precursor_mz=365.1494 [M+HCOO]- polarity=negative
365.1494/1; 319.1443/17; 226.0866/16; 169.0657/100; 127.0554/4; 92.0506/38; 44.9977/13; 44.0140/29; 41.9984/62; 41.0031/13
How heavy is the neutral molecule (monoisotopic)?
320.1525
Which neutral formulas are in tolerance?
C15H21ClN6 (-1.3 ppm), C13H25FN4S2 (+2.3 ppm), C14H25ClN2O4 (+2.8 ppm), C20H20N2O2 (-4.0 ppm), C8H17F5N8 (+4.9 ppm); 18 CHNOPSFCl formulas within 5 ppm
State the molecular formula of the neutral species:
C20H20N2O2
Translate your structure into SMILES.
O=C(NCCC(O)c1cccc2ccccc12)Nc1ccccc1
Instrument:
Orbitrap ID-X, MSn scans merged into one pseudo-MS2
Collision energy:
merged NCE 15/20/40/60
